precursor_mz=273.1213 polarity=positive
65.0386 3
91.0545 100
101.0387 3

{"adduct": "[M+H]+", "formula": "C13H15F3N2O", "fragments": "101.0387 C8H5+; 91.0545 C7H7+", "name": "N-(2,2-difluoro-1-phenylethyl)-3-(fluoromethyl)azetidine-1-carboxamide", "smiles": "C1(CF)CN(C(=O)NC(c2ccccc2)C(F)F)C1", "instrument": "Bruker timsTOF Pro 2", "collision_energy": "60 eV", "ccs": "157.1"}
